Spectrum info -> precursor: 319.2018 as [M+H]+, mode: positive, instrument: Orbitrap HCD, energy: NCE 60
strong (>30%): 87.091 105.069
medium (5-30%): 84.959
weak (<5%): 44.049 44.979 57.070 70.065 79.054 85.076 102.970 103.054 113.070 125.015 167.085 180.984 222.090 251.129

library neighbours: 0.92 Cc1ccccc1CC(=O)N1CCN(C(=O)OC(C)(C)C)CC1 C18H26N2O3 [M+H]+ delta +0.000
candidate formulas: C18H26N2O3 (+0.6 ppm), C16H28F2N2S (+1.2 ppm), C8H24F2N8O3 (+1.8 ppm), C13H27ClN6O (+3.3 ppm); 9 CHNOPSFCl formulas within 5 ppm
formula: C18H26N2O3
fragments: 105.069 C8H9+; 87.091 C4H11N2+
rdbe: 7
